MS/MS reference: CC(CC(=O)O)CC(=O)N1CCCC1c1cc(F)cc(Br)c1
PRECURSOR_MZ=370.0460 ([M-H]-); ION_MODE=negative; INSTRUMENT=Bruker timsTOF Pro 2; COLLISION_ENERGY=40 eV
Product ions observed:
- TALL [>30%]: 78.919, 83.050
- MEDIUM [5-30%]: 85.030, 126.092, 127.041, 204.084
- SHORT [<5%]: 162.075, 255.977, 298.025, 370.046
CCS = 179.8
